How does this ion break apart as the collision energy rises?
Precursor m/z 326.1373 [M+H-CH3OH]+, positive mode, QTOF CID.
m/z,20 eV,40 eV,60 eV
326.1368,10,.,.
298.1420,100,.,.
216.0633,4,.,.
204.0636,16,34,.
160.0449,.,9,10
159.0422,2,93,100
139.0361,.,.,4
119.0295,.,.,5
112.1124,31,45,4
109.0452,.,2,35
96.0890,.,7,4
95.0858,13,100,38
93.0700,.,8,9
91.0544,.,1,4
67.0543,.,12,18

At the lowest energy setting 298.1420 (C16H19F3NO+) is the base peak; at the highest, 159.0422 (C8H6F3+) is.
Which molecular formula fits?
C18H22F3NO3
Identified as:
methyl 1-({2-[4-(trifluoromethyl)phenyl]acetamido}methyl)cyclohexane-1-carboxylate
Resolved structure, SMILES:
COC(=O)C1(CNC(=O)Cc2ccc(C(F)(F)F)cc2)CCCCC1
